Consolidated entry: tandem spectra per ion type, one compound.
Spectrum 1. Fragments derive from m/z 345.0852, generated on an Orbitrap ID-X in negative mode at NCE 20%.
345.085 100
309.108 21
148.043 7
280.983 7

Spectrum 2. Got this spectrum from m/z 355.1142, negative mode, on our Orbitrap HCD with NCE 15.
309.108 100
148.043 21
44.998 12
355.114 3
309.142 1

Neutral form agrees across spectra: 310.1158 from 345.0852 as [M+Cl]-; 310.1160 from 355.1142 as [M+HCOO]-.
Formula	C12H20F2N2O3S
Fragments	from the [M+Cl]- precursor, 309.108 C12H19F2N2O3S-, 148.043 C5H10NO2S-
Smiles	O=C(NC1CCC(F)(F)CC1)N1CCCS(=O)(=O)CC1
